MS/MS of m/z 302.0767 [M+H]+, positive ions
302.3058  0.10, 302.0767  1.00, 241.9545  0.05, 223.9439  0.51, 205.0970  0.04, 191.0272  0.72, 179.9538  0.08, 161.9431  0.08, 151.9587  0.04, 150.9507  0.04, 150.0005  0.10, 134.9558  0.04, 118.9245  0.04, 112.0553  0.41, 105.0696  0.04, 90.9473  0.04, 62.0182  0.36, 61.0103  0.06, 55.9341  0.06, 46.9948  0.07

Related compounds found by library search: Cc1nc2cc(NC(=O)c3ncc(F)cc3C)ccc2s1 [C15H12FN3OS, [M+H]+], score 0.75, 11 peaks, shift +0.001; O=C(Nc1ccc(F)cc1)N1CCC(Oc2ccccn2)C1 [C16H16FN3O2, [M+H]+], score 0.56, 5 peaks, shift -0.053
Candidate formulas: C11H15ClF3NO3 (+0.6 ppm), C9H12ClN7O3 (+1.4 ppm), C20H9F2N (-2.9 ppm), C15H12FN3OS (+3.0 ppm), C8H20N3O3PS2 (+3.5 ppm); 21 CHNOPSFCl formulas within 5 ppm
Which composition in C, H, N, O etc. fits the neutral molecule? C15H12FN3OS
Fragment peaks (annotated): 191.0272 C9H7N2OS+; 112.0553 C6H7FN+
Product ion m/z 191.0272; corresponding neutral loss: C6H6FN
Structure, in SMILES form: Cc1nc2cc(NC(=O)c3ccc(F)c(C)n3)ccc2s1
Title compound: 5-fluoro-6-methyl-N-(2-methyl-1,3-benzothiazol-5-yl)pyridine-2-carboxamide
Which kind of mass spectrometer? Orbitrap ID-X
CE: stepped or merged NCE 20/45/60
